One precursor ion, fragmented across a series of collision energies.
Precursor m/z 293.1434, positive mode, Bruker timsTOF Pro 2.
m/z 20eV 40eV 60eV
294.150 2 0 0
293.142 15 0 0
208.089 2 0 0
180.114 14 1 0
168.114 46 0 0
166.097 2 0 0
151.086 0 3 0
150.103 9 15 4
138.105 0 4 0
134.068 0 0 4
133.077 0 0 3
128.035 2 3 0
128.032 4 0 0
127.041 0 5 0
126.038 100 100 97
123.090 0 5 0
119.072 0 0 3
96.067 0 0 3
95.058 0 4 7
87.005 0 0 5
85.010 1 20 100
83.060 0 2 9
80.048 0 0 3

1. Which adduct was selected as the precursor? [M+H]+
2. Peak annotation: 180.114 C9H14N3O+; 168.114 C8H14N3O+; 150.103 C8H12N3+; 126.038 C6H8NS+
3. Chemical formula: C14H20N4OS
4. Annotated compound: (2S,3S)-N-[(2,4-dimethyl-1,3-thiazol-5-yl)methyl]-2-(1-methyl-1H-imidazol-2-yl)oxolan-3-amine
5. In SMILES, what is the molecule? Cc1nc(C)c(CNC2CCOC2c2nccn2C)s1
